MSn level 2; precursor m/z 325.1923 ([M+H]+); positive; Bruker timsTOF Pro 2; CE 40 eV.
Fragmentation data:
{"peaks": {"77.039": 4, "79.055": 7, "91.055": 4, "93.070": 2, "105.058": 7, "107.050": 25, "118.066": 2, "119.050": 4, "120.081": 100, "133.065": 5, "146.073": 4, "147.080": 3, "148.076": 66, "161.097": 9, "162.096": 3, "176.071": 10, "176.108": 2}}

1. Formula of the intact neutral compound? C20H24N2O2
2. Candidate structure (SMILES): CN(C)c1cccc(C(=O)N2CCC(c3ccc(O)cc3)CC2)c1
